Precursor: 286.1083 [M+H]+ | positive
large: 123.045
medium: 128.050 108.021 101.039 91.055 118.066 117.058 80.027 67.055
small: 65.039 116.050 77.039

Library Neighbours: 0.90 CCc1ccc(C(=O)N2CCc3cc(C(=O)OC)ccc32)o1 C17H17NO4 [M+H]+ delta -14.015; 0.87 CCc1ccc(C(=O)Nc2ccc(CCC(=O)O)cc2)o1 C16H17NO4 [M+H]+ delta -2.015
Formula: C16H15NO4
Fragments: 128.050 C9H6N+, 123.045 C7H7O2+, 108.021 C6H4O2+
Name: 1-(5-ethylfuran-2-carbonyl)-2,3-dihydro-1H-indole-5-carboxylic acid
Smiles: CCc1ccc(C(=O)N2CCc3cc(C(=O)O)ccc32)o1
Instrument: Bruker timsTOF Pro 2
Collision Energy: 60 eV
Ccs: 167.6
